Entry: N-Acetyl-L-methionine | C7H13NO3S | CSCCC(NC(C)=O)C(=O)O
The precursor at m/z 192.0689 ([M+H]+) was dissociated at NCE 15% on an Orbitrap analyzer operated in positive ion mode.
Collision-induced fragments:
peak_mz,INTENSITY,Ion
144.0656,100,C6H10NO3+
104.0527,78,C4H10NS+
150.0584,61,C5H12NO2S+
98.0598,42,C5H8NO+
114.0912,35,
146.0634,25,C6H12NOS+
56.0493,24,C3H6N+
133.0318,20,C5H9O2S+
61.0105,15,C2H5S+
79.0210,6,
174.0587,4,C7H12NO2S+
102.0548,4,C4H8NO2+
